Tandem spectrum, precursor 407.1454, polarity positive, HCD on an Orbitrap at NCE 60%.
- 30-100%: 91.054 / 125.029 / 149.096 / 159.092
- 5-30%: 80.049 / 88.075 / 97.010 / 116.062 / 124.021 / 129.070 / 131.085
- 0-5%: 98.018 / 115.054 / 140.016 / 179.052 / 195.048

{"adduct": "[M+H]+", "formula": "C20H26N2O3S2", "smiles": "O=S(=O)(NCC(c1cccs1)N1CCOCC1)c1ccc2c(c1)CCCC2"}
